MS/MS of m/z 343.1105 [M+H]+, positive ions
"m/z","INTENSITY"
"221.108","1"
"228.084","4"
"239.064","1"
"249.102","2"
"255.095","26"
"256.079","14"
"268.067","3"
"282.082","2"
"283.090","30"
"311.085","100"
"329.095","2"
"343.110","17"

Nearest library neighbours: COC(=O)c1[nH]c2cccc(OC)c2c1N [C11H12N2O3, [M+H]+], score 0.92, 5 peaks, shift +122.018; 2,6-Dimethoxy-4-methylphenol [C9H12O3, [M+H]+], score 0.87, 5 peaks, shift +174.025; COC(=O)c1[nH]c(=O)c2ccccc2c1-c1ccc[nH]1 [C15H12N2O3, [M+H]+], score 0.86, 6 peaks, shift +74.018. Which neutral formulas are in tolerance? C16H20F2N2S2 (-1.1 ppm), C10H14N8O6 (-1.2 ppm), C15H16F2N2O5 (+1.4 ppm), C18H18N2O3S (-1.7 ppm), C12H21Cl2FN4O2 (+1.9 ppm); 46 CHNOPSFCl formulas within 5 ppm. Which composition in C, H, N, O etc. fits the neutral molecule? C18H18N2O3S. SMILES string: COC(=O)c1sc2nc3c(c(-c4ccc(C)o4)c2c1N)CCCC3. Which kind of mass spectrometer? Orbitrap ID-X. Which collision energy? NCE 45%.
